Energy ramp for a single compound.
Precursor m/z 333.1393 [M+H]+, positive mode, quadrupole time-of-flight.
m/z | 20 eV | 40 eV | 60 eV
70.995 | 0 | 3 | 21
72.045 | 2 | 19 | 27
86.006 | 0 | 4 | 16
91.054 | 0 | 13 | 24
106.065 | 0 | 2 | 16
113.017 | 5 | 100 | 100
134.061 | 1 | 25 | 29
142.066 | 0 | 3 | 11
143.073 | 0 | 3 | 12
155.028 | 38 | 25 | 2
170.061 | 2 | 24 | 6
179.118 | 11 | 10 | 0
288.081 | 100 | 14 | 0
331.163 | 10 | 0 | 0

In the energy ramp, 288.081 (C14H14N3O2S+) starts as the base peak and 113.017 (C4H5N2S+) ends as it.
Determine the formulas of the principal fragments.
288.081 C14H14N3O2S+, 179.118 C10H15N2O+, 155.028 C6H7N2OS+, 143.073 C10H9N+, 142.066 C10H8N+, 134.061 C8H8NO+, 113.017 C4H5N2S+, 106.065 C7H8N+
Molecular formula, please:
C16H20N4O2S
Canonical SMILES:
CC(=O)Nc1nc(CNc2ccc(C(=O)N(C)C)c(C)c2)cs1
